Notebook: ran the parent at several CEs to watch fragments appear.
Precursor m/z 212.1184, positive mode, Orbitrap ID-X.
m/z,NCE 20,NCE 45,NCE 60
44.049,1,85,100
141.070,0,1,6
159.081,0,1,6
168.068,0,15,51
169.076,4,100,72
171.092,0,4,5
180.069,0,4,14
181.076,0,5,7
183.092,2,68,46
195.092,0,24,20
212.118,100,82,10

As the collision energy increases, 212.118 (C13H14N3+) gives way to 44.049 (C2H6N+) as the dominant ion.
ADDUCT: [M+H]+
FORMULA: C13H13N3
SMILES: c1cnc2cc3c(cc2n1)C1CNCC3C1
NAME: Varenicline
